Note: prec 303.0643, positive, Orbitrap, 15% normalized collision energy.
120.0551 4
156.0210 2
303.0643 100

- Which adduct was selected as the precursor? [M+H]+
- What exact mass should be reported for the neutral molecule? 302.0571
- Candidate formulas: C14H11ClN4O2 (-0.1 ppm), C11H11F5O4 (-2.4 ppm), C19H10O4 (-2.9 ppm), C12H15FN2O2S2 (+3.7 ppm), C13H15ClO6 (+4.3 ppm); 33 CHNOPSFCl formulas within 5 ppm
- Formula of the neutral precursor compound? C14H11ClN4O2
- Annotate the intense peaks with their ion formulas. 120.0551 C6H6N3+
- Enter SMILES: c1(Cl)cc(NC(=O)c2ccc3nccn3n2)ccc1OC
- Compound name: N-(3-chloro-4-methoxyphenyl)imidazo[1,2-b]pyridazine-6-carboxamide
